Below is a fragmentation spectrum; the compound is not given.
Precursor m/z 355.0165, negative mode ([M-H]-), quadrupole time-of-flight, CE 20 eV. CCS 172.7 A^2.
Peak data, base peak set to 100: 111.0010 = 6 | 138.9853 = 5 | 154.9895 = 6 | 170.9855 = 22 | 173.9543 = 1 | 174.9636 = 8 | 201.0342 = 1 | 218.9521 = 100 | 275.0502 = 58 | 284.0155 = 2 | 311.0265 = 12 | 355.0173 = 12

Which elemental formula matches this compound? C14H13ClN2O5S. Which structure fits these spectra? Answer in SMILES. S(=O)(=O)(Nc1c(C)noc1C1CC1)c1ccc(C(=O)O)c(Cl)c1.
